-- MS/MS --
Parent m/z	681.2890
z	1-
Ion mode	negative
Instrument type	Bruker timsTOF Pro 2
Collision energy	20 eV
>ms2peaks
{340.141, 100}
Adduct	[2M-H]-
Neutral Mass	341.1488
Formula	C17H19N5O3
Fragments	340.141 C17H18N5O3-
